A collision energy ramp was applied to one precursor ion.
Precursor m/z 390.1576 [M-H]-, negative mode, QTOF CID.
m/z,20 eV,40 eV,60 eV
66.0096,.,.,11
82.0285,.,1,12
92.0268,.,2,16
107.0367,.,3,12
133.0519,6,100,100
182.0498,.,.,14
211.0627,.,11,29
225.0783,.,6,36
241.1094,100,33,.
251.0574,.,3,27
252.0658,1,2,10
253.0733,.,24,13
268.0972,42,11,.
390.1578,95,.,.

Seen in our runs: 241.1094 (C13H13N4O-) tops the low-energy scan, 133.0519 (C6H5N4-) tops the high-energy scan.
{"fragments": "253.0733 C13H9N4O2-, 251.0574 C13H7N4O2-, 241.1094 C13H13N4O-, 225.0783 C12H9N4O-, 133.0519 C6H5N4-, 82.0285 C4H4NO-, 66.0096 C2N3-", "formula": "C21H21N5O3", "smiles": "COc1cccc(C2C(C(=O)Nc3ccccc3OC)=C(C)Nc3ncnn32)c1"}
